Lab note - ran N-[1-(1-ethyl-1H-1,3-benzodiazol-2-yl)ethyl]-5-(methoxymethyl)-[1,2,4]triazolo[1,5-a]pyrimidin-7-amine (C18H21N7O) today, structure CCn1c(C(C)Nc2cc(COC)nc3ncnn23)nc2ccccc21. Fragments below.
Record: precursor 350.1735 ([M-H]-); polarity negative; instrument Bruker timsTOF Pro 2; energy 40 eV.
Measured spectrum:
strong (>30%): 117.0461 [C7H5N2-] 204.0892 [C9H10N5O-] 306.1114 [C15H12N7O-]
medium (5-30%): 134.0475 [C5H4N5-] 162.0420 [C6H4N5O-] 163.0620 [C7H7N4O-] 177.0781 [C8H9N4O-] 178.0739 [C7H8N5O-] 304.1320 [C16H14N7-] 334.1433 [C17H16N7O-] 335.1502 [C17H17N7O-]
weak (<5%): 163.0500 [C6H5N5O-] 350.1699
Ion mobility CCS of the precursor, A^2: 188.4
